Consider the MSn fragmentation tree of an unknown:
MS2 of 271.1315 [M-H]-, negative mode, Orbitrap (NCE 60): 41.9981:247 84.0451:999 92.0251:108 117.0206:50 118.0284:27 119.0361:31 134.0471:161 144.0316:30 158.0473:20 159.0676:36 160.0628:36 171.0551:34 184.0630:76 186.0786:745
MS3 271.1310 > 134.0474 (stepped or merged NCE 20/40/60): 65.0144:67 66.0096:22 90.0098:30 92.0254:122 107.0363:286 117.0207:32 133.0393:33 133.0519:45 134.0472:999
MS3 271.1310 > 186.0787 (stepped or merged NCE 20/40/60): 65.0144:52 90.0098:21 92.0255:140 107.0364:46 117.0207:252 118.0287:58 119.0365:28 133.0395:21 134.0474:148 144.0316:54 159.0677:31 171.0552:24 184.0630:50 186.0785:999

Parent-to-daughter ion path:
C13H15N6O- -(C8H11NO)-> C5H4N5-
C13H15N6O- -(C4H7NO)-> C9H8N5-
FORMULA: C13H16N6O
SMILES: C1CN(c2ncnc3nc[nH]c23)CC1N1CCCC1=O
